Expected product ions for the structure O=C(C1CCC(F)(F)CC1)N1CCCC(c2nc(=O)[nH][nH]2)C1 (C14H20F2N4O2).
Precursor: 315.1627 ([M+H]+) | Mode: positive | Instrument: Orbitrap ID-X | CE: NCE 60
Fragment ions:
(55.0540,4) = C4H7+ | (59.0289,3) = C3H4F+ | (79.0539,37) = C6H7+ | (95.0490,4) = C6H7O+ | (98.0347,4) = C3H4N3O+ | (99.0602,100) = C6H8F+ | (138.0662,3) = C6H8N3O+ | (140.0817,93) = C6H10N3O+ | (169.1085,52) = C7H13N4O+
